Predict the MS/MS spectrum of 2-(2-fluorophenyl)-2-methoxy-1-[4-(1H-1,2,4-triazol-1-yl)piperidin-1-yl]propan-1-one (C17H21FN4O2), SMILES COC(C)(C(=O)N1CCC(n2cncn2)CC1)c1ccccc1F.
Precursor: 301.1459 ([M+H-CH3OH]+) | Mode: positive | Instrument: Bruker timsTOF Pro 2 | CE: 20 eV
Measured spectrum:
301.146 <21> (C16H18FN4O+)
232.114 <100> (C14H15FNO+)
204.118 <3> (C13H15FN+)
149.039 <18> (C9H6FO+)
121.046 <22> (C8H6F+)
82.067 <3> (C5H8N+)
Ion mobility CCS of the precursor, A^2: 162.8
